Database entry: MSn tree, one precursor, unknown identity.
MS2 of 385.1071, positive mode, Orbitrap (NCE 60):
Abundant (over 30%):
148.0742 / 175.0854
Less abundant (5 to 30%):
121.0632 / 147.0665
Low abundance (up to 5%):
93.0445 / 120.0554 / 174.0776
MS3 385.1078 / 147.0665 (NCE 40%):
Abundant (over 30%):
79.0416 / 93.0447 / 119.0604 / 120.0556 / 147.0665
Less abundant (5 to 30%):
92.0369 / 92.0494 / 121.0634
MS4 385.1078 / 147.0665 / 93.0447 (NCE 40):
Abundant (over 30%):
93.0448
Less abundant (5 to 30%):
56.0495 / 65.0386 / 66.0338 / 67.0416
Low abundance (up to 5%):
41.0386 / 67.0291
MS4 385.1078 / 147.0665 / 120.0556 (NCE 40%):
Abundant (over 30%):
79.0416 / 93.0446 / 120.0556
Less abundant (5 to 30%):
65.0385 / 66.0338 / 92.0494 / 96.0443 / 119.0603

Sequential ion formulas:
C17H17N6O3S+, minus C10H10N2O3S gives C7H7N4+, minus C2H2N2 gives C5H5N2+
C17H17N6O3S+, minus C10H10N2O3S gives C7H7N4+, minus CHN gives C6H6N3+
What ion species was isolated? [M+H]+
What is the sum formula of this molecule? C17H16N6O3S
Structure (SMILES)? c1ncc(-c2nncn2C)cc1NS(=O)(=O)c1ccc2c(c1)CCC(=O)N2
